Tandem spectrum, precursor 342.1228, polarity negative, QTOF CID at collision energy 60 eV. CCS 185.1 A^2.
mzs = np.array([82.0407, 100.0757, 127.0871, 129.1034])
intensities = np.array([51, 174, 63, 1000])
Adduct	[M+HCOO]-
Formula	C14H20ClN3O2
Name	N-[2-({[(4-chlorophenyl)methyl]carbamoyl}amino)ethyl]-2-methylpropanamide
Smiles	CC(C)C(=O)NCCNC(=O)NCc1ccc(Cl)cc1
